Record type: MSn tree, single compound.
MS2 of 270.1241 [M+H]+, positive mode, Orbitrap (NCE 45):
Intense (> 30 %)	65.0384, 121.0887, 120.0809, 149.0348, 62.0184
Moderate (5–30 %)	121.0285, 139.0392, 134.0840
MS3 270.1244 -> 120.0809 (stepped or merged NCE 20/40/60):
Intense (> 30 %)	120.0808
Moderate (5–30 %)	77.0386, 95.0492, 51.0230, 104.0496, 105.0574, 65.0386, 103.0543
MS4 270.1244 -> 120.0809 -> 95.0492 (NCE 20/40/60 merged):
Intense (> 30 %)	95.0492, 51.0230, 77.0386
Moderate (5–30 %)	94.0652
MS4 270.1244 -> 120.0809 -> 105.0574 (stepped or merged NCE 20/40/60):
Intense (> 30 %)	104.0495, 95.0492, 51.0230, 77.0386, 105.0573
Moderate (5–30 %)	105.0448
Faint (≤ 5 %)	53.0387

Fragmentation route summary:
C15H16N3O2+ -(C7H6N2O2)-> C8H10N+ -(CH3)-> C7H7N+
Question: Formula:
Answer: C15H15N3O2
Question: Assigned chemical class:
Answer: Organoheterocyclic compounds > Azobenzenes
Question: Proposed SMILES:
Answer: CN(C)c1ccc(N=Nc2ccc(C(=O)O)cc2)cc1
